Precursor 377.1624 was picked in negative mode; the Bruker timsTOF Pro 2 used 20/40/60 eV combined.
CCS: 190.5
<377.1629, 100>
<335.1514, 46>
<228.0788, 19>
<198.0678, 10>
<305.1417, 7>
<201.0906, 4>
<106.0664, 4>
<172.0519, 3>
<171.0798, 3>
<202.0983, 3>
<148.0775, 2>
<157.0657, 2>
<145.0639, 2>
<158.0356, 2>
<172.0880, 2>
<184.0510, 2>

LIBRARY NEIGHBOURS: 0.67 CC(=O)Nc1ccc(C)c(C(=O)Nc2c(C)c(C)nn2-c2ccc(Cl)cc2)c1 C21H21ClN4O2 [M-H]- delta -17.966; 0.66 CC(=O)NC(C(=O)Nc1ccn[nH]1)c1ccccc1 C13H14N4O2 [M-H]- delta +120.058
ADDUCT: [M-H]-
FORMULA: C21H22N4O3
FRAGMENTS: 335.1514 C19H19N4O2-, 305.1417 C18H17N4O-, 228.0788 C12H10N3O2-, 198.0678 C11H8N3O-, 106.0664 C7H8N-
GROUPS: amide; benzene ring; imidazole
SMILES: CC(=O)Nc1cccc(C(=O)Nc2ccc3[nH]c(C4CCCO4)nc3c2)c1C
